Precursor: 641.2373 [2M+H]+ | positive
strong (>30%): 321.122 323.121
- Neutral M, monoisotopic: 320.1152
- Give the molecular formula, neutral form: C14H17ClN6O
- Instrument: Bruker timsTOF Pro 2
- Collision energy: 20 eV
- CCS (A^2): 231.5
